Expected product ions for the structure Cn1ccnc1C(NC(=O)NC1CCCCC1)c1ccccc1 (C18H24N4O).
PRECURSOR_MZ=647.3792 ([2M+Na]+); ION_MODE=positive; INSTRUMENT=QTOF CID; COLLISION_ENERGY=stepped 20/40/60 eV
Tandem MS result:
abundant, > 30 %: 335.184 [C18H24N4NaO+]
less abundant, 5–30 %: 171.092 [C11H11N2+]; 236.080 [C12H11N3NaO+]
low abundance, ≤ 5 %: 210.104
CCS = 261.3
